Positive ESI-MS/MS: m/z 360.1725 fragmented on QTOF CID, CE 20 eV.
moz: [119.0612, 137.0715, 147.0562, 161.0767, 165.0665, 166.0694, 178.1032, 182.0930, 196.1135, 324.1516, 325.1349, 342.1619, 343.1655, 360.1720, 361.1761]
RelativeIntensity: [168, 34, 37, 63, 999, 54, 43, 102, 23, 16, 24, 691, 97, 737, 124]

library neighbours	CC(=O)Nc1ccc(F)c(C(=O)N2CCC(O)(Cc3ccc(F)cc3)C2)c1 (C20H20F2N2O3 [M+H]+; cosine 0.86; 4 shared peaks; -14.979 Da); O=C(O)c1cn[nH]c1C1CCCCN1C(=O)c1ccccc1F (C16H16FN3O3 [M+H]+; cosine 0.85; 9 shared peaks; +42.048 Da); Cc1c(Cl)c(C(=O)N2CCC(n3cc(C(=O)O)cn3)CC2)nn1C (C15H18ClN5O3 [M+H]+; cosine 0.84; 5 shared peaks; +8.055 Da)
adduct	[M+H]+
formula	C19H22FN3O3
fragments	342.1619 C19H21FN3O2+; 178.1032 C11H13FN+; 161.0767 C11H10F+; 137.0715 C7H9N2O+
smiles	O=C(NC1CC(O)(Cc2cccc(F)c2)C1)c1c[nH]nc1C1CCOC1
